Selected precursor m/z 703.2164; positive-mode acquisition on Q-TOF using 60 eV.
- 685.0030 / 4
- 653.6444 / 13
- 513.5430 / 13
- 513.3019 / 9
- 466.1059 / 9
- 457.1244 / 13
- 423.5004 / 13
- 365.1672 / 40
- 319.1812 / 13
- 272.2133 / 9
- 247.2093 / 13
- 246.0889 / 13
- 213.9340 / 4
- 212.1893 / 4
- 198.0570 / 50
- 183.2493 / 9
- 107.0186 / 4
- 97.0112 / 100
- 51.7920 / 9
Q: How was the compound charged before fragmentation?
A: [2M+H]+
Q: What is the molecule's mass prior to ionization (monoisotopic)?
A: 351.1041
Q: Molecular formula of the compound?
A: C19H17N3O2S
Q: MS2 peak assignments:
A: 97.0112 C5H5S+
Q: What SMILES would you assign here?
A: O=C(c1ccc(=O)[nH]n1)N(Cc1cccs1)C1Cc2ccccc2C1
